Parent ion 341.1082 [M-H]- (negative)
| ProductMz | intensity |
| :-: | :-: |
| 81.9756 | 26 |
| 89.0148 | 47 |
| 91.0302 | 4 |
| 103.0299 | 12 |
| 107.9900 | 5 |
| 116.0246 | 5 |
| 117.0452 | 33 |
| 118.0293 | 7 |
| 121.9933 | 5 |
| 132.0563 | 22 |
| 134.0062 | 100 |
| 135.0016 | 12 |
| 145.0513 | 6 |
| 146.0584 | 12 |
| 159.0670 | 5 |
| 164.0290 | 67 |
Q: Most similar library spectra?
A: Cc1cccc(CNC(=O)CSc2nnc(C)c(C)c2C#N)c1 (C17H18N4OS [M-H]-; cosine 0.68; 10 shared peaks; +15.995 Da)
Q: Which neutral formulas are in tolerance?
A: C17H18N4O2S (+1.3 ppm), C11H24Cl2N6S (-1.6 ppm), C9H19F5N4O2S (+1.7 ppm), C14H22N4O2S2 (-8.6 ppm), C13H14N10S (+9.1 ppm); 77 CHNOPSFCl formulas within 10 ppm
Q: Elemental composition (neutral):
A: C17H18N4O2S
Q: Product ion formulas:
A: 164.0290 C7H6N3S-; 134.0062 C7H4NS-; 132.0563 C7H6N3-; 117.0452 C7H5N2-; 81.9756 C3NS-
Q: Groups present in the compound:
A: amide, methoxy, nitrile, thioether, benzene ring
Q: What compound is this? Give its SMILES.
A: COc1ccc(CNC(=O)CSc2nnc(C)c(C)c2C#N)cc1
Q: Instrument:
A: Bruker timsTOF Pro 2
Q: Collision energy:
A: 60 eV
Q: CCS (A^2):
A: 177.7
